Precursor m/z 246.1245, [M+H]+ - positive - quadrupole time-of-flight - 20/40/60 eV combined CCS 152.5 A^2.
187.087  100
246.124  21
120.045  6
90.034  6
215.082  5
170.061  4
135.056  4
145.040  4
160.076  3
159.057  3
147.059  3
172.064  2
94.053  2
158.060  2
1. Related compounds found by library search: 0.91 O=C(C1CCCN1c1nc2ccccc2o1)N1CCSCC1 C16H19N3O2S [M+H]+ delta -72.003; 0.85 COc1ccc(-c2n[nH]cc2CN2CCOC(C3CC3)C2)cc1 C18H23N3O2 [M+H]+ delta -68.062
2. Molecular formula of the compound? C13H15N3O2
3. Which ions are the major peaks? 215.082 C12H11N2O2+, 187.087 C11H11N2O+, 170.061 C11H8NO+, 160.076 C10H10NO+, 145.040 C8H5N2O+, 135.056 C7H7N2O+, 120.045 C7H6NO+, 90.034 C6H4N+
4. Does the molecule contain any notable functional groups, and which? amide; benzene ring; pyrrolidine
5. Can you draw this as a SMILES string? c1cccc2oc(N3CCCC3C(=O)NC)nc12
6. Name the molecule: 1-(1,3-benzoxazol-2-yl)-N-methylpyrrolidine-2-carboxamide
